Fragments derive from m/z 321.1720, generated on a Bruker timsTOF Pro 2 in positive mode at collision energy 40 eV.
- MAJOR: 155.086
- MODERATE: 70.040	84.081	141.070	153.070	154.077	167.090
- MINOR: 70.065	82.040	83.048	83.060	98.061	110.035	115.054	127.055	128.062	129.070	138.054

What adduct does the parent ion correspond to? [M+H]+. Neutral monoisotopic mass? 320.1637. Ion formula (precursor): C19H21N4O+. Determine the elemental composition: C19H20N4O. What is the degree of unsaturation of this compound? 12. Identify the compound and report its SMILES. CC(c1ccc2ccccc2c1)N(C(=O)Cn1cncn1)C1CC1.
